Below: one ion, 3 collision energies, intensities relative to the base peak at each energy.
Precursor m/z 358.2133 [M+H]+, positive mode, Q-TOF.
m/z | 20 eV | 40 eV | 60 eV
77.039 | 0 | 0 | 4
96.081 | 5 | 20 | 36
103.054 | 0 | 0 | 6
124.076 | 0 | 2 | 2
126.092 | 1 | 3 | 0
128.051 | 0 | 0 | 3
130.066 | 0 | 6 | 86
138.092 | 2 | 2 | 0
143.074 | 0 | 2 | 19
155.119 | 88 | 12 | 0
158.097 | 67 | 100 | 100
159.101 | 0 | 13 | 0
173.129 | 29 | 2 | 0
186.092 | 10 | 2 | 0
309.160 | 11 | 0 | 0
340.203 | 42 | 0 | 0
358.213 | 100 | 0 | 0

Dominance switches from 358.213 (C20H28N3O3+) to 158.097 (C11H12N+) across the collision energy range.
Molecular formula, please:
C20H27N3O3
Best-matching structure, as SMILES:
CCn1cc(CC(=O)N2CCCC(O)(CC(=O)NC)C2)c2ccccc21
